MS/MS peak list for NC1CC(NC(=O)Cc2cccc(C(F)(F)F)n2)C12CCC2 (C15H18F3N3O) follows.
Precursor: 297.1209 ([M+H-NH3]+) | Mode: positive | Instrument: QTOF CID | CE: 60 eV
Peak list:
above 30% of base peak at m/z 90.036 95.074 [C6H9N+] 110.041 [C6H5FN+] 148.031 160.039 [C7H5F3N+].
5-30% at m/z 136.076 [C8H10NO+] 141.024.
